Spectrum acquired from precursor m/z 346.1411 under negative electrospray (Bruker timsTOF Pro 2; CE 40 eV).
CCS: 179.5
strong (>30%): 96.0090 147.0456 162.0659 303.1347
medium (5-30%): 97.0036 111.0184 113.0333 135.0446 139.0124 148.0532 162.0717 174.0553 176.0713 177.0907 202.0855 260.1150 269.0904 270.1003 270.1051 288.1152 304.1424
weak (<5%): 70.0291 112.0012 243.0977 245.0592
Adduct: [M-H]-
Formula: C17H21N3O5
Smiles: COc1cc2c(cc1OC)CCN(C(=O)CC1NC(=O)NC1=O)CC2
